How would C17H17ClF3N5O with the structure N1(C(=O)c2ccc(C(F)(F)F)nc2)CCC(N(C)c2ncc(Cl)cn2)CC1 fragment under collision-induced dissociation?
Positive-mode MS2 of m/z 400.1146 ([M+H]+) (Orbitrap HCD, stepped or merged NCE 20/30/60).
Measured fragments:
174.016 (100%) C7H3F3NO+
257.090 (75%) C12H12F3N2O+
164.031 (25%)
400.114 (21%) C17H18ClF3N5O+
144.032 (10%) C5H7ClN3+
203.042 (7%) C8H6F3N2O+
156.032 (4%) C6H7ClN3+
91.054 (4%)
146.021 (3%) C6H3F3N+
